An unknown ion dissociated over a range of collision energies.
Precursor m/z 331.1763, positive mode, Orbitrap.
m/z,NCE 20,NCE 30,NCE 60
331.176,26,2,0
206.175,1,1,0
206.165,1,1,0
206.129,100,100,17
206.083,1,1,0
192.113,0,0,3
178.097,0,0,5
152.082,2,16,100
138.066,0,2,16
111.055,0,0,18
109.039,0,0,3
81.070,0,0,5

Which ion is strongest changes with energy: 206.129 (C11H16N3O+) at the low end, 152.082 (C7H10N3O+) at the high end.
Question: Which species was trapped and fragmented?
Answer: [M+H]+
Question: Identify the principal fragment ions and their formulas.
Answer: 206.129 C11H16N3O+; 152.082 C7H10N3O+; 138.066 C6H8N3O+; 111.055 C5H7N2O+
Question: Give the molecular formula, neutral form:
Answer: C17H22N4O3
Question: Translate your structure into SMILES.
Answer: COc1cc(N2CCCC(COc3cccc(OC)n3)C2)ncn1
